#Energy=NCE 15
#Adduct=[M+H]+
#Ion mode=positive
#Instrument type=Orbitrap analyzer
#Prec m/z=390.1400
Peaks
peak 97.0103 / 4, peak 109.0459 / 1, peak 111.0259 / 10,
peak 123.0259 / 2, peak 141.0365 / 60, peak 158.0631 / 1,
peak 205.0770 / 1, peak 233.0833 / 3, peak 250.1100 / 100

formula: C18H20FN5O2S
smiles: Cc1c(NC(=O)NC(CCO)c2cccs2)nnn1Cc1ccccc1F
